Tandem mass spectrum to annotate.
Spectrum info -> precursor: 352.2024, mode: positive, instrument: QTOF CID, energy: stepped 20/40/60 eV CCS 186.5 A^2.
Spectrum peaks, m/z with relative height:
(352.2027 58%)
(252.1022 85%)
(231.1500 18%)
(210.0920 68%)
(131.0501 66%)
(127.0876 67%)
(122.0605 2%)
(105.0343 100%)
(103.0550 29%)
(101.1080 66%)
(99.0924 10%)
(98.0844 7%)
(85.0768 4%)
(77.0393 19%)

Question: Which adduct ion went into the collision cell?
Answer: [M+H]+
Question: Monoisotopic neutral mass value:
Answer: 351.1947
Question: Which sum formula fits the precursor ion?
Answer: C21H26N3O2+
Question: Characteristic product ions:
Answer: 105.0343 = benzoyl, 77.0393 = phenyl
Question: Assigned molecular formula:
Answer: C21H25N3O2
Question: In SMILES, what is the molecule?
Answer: CN1CCN(C(=O)CC(NC(=O)c2ccccc2)c2ccccc2)CC1
Question: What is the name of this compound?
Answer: N-[3-(4-methylpiperazin-1-yl)-3-oxo-1-phenylpropyl]benzamide
